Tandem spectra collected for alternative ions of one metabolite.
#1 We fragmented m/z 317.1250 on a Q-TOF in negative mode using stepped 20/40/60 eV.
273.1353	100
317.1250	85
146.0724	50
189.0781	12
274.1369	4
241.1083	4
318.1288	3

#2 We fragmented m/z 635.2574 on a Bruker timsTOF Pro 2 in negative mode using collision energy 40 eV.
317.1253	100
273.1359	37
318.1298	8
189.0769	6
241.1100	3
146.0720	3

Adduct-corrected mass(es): 318.1323 from 317.1250 as [M-H]-; 318.1323 from 635.2574 as [2M-H]-.
Question: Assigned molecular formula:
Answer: C15H18N4O4
Question: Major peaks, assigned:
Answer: from the [2M-H]- precursor, 317.1253 C15H17N4O4-, 273.1359 C14H17N4O2-, 241.1100 C13H13N4O-
Question: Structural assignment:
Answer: COC1(C(=O)O)CCN(C(=O)c2cnc3c(c2)c(C)nn3C)C1
